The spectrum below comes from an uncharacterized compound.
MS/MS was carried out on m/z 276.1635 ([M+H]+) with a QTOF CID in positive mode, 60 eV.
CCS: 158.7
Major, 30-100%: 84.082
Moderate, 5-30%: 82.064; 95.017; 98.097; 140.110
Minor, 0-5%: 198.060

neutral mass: 275.1555
precursor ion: C13H26NO3S+
fragments: 98.097 C6H12N+; 95.017 C2H7O2S+; 84.082 C5H10N+; 82.064 C5H8N+
formula: C13H25NO3S
rdbe: 2
groups: amide
smiles: C(C)(C)(C)CC(=O)N(C(C)CS(C)(=O)=O)C1CC1
